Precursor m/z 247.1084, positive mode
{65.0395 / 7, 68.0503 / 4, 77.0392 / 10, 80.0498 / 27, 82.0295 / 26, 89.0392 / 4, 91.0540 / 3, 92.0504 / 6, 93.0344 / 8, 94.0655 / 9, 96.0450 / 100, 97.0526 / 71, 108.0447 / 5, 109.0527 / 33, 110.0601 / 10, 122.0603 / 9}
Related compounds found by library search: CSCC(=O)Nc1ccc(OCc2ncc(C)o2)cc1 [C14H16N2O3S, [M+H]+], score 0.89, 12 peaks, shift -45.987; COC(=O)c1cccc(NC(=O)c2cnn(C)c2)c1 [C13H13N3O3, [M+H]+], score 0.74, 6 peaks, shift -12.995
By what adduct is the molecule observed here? [M+H]+
Monoisotopic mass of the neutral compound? 246.1004
Formula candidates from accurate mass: C8H17F3N2OS (-1.0 ppm), C13H14N2O3 (+2.8 ppm), C13H14F4 (-8.3 ppm), C13H17ClF2 (+9.9 ppm); 16 CHNOPSFCl formulas within 10 ppm
Q: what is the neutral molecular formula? C13H14N2O3
Major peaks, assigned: 122.0603 C7H8NO+, 110.0601 C6H8NO+, 109.0527 C6H7NO+, 97.0526 C5H7NO+, 96.0450 C5H6NO+, 82.0295 C4H4NO+, 80.0498 C5H6N+, 77.0392 C6H5+
Connectivity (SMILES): n1cc(C)oc1COc1ccc(NC(C)=O)cc1
Which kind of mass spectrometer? Bruker timsTOF Pro 2
CE: 60 eV
CCS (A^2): 154.2
